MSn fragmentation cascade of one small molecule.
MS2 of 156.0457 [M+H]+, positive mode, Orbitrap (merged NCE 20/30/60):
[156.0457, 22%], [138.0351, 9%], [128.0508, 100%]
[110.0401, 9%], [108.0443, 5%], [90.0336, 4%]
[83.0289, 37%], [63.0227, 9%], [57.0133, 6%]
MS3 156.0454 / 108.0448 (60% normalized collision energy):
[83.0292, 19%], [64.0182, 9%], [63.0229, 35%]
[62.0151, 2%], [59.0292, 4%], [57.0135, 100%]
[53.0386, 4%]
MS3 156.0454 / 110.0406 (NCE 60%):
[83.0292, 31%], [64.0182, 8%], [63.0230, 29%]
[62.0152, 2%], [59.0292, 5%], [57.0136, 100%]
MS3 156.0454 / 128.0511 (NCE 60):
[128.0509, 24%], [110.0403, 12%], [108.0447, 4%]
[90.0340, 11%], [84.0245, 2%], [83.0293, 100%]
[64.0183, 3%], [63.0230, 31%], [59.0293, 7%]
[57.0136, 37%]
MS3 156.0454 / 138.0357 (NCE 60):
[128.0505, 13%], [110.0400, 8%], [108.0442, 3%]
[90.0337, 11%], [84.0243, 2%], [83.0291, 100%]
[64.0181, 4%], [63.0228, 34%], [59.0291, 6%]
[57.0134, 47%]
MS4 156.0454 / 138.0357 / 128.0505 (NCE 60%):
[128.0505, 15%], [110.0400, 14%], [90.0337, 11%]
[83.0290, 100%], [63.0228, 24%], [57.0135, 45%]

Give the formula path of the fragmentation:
C7H7FNO2+, minus CHFO gives C6H6NO+
C7H7FNO2+, minus CH2O2 gives C6H5FN+
C7H7FNO2+, minus CO gives C6H7FNO+
C7H7FNO2+, minus H2O gives C7H5FNO+
Q: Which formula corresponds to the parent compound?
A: C7H6FNO2
Q: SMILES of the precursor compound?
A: O=C(O)Cc1ccc(F)cn1
Q: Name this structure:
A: 2-(5-FLUOROPYRIDIN-2-YL)ACETIC ACID
